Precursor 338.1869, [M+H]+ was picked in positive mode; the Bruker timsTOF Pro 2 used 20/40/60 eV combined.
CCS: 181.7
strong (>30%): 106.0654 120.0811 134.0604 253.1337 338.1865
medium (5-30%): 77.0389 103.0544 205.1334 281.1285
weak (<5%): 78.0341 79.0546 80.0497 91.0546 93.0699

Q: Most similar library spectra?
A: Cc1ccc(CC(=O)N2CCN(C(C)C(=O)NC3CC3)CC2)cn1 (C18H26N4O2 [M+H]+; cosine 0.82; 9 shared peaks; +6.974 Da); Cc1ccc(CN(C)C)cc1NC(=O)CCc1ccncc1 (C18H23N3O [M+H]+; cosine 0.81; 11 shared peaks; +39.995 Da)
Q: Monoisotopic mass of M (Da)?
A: 337.1790
Q: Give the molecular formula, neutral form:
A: C20H23N3O2
Q: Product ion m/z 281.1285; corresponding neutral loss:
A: C3H7N
Q: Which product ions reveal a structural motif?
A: 120.0811 = phenylalanine immonium; 91.0546 = benzyl/tropylium; 77.0389 = phenyl
Q: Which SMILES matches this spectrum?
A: O=C(CCc1ccncc1)NC(Cc1ccccc1)C(=O)NC1CC1
